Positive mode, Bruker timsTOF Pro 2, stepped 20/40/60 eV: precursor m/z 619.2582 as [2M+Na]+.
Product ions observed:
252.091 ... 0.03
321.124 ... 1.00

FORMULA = C15H15FN6
PRECURSOR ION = C30H30F2N12Na+
FRAGMENTS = 321.124 C15H15FN6Na+
NAME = 1-{[1-(4-fluorophenyl)-1H,4H,5H,6H-cyclopenta[c]pyrazol-3-yl]methyl}-5-methyl-1H-1,2,3,4-tetrazole
SMILES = Cc1nnnn1Cc1nn(-c2ccc(F)cc2)c2c1CCC2
